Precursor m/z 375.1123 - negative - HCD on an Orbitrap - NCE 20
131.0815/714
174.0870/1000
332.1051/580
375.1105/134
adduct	[M-H]-
formula	C17H20N4O4S
smiles	NC(=O)NCCCC(NC(=O)Cc1csc(-c2ccccc2)n1)C(=O)O
